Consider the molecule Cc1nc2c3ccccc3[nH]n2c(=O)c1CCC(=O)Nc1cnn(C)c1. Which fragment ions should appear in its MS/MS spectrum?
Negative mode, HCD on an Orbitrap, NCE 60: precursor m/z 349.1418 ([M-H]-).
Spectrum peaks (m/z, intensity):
- Major [over 30%]: 41.003 [C2HO-] / 170.060 / 198.066 / 211.073
- Moderate [5 to 30%]: 96.056 [C4H6N3-] / 118.029 / 156.056 [C9H6N3-] / 156.081 / 183.079 [C11H9N3-] / 184.087 [C11H10N3-] / 196.050 / 210.066
